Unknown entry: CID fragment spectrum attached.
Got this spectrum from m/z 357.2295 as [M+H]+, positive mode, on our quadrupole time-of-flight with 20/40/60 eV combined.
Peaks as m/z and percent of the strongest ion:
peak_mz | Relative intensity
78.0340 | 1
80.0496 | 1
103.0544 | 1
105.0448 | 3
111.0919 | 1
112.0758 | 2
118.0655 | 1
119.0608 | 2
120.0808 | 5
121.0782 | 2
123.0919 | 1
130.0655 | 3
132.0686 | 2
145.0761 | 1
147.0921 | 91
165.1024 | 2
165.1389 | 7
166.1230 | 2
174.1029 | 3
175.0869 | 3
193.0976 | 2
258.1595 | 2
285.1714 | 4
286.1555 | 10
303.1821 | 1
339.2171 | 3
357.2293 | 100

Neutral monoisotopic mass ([M+H]+): 357.2295 - 1.0073 = 356.2222 Da
For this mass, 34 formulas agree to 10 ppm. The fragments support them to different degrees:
C13H28N10S +0.9 ppm, 88%
C20H28N4O2 +2.8 ppm, 99%
C15H29ClN8 +5.2 ppm, 89%
C13H25FN10O +7.1 ppm, 90%
best_formula=C20H28N4O2 ppm_error=+2.8 rdbe=9
Working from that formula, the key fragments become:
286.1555 C16H20N3O2+, loss of pyrrolidine (C4H9N)
285.1714 C16H21N4O+, loss of C4H8O
165.1389 C10H17N2+, loss of C10H12N2O2
147.0921 C9H11N2+, loss of C11H18N2O2
120.0808 C8H10N+, loss of C12H19N3O2
Substructure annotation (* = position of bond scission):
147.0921 *c1cc(N2CCCC2)ccn1
Taken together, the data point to C1C(C(=O)NCC2CC2)CCCN1C(=O)c1cc(N2CCCC2)ccn1 (C20H28N4O2).
